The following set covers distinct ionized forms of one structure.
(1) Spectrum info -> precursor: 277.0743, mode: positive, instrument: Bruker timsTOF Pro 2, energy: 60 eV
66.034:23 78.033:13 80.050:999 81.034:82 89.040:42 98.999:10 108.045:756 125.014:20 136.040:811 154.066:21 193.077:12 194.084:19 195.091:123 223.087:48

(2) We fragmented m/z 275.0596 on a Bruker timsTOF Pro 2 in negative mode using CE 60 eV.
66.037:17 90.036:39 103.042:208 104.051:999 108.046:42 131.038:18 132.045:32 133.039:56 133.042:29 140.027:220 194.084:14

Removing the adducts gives 276.0670 from 277.0743 as [M+H]+, 276.0669 from 275.0596 as [M-H]-.
{"formula": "C14H13ClN2O2", "fragments": "from the [M+H]+ precursor, 223.087 C14H11N2O+; 195.091 C13H11N2+; 136.040 C7H6NO2+; 108.045 C6H6NO+; 80.050 C5H6N+", "smiles": "Cc1ccc(C(=O)Nc2cccc(C)c2Cl)c(=O)[nH]1"}
